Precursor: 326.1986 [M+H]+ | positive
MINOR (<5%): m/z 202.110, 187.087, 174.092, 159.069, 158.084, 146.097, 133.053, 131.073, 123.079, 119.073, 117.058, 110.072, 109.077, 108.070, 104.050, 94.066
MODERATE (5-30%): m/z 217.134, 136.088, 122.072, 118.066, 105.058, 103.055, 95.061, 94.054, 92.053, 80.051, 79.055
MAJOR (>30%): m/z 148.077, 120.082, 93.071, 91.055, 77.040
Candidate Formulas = C14H31NO5S (-3.0 ppm), C18H23N5O (+3.3 ppm), C10H27N7O3S (+5.3 ppm), C15H27N5OS (-7.1 ppm), C17H27NO5 (+7.4 ppm); 19 CHNOPSFCl formulas within 10 ppm
Formula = C18H23N5O
Groups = amide; pyridine; piperazine; pyrimidine
Smiles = CCc1ccc(C(=O)N2CCN(c3ccnc(C)n3)CC2)c(C)n1
Name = 4-[4-(6-ethyl-2-methylpyridine-3-carbonyl)piperazin-1-yl]-2-methylpyrimidine
Instrument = Bruker timsTOF Pro 2
Collision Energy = 60 eV
Ccs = 188.8
